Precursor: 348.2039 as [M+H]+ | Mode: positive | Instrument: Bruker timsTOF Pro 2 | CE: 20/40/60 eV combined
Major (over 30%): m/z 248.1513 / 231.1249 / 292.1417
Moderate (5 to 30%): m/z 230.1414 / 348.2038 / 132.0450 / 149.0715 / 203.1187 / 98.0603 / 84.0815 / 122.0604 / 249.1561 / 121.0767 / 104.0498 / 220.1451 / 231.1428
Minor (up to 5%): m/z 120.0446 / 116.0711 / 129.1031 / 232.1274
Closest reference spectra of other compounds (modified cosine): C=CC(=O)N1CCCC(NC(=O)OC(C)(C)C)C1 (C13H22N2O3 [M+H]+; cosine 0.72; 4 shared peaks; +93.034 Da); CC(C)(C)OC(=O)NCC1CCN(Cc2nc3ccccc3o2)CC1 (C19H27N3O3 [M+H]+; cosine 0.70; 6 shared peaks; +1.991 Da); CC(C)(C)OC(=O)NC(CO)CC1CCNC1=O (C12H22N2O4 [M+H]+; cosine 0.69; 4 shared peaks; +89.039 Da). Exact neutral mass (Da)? 347.1957. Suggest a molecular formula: C17H25N5O3. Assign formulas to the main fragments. 292.1417 C13H18N5O3+; 248.1513 C12H18N5O+; 231.1249 C12H15N4O+; 230.1414 C12H16N5+; 98.0603 C5H8NO+. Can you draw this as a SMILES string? CC(C)(CNC(=O)OC(C)(C)C)NC(=O)Cn1nnc2ccccc21.
